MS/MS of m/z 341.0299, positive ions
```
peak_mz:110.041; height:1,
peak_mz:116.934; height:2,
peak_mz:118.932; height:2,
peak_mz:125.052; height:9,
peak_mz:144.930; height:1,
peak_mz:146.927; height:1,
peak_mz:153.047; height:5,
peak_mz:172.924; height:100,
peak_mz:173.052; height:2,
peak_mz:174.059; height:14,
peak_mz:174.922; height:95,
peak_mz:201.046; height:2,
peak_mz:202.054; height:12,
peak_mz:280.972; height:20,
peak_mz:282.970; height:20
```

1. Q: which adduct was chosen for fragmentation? [M+H]+
2. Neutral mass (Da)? 340.0223
3. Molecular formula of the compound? C14H14BrFN2O2
4. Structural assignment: CC(C)Nc1cc(F)ccc1NC(=O)c1occc1Br
5. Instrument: Bruker timsTOF Pro 2
6. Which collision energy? 40 eV
7. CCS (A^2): 164.8
